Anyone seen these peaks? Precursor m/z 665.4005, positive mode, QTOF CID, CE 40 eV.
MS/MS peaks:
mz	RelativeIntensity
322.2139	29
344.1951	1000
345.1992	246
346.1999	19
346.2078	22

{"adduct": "[2M+Na]+", "formula": "C17H27N3O3"}
